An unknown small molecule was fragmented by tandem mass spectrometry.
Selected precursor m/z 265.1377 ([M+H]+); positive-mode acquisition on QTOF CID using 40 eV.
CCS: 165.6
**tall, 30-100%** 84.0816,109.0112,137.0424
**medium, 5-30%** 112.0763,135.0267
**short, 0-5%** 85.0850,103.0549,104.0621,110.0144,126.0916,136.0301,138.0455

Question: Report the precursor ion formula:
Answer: C14H21N2OS+
Question: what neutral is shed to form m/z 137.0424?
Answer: C6H12N2O
Question: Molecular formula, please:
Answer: C14H20N2OS
Question: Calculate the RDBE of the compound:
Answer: 6
Question: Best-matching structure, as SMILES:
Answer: O=C(NCCSc1ccccc1)C1CCCNC1
Question: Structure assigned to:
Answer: (3R)-N-[2-(phenylsulfanyl)ethyl]piperidine-3-carboxamide
